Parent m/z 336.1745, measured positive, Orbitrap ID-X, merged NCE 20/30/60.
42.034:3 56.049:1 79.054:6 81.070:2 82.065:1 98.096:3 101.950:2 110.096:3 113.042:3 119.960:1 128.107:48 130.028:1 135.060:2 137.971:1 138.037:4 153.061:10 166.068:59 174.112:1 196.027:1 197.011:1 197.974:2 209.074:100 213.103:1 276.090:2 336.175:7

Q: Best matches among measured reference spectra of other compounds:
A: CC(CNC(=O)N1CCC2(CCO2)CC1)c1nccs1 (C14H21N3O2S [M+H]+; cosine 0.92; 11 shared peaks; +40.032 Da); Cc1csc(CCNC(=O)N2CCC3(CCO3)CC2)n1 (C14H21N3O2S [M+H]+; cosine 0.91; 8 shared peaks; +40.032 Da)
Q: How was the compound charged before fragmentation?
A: [M+H]+
Q: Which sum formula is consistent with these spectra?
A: C17H25N3O2S
Q: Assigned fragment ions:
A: 209.074 C10H13N2OS+, 166.068 C9H12NS+, 153.061 C8H11NS+, 128.107 C7H14NO+, 79.054 C6H7+
Q: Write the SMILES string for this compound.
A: O=C(NCCc1nc2c(s1)CCCC2)N1CCC2(CCO2)CC1
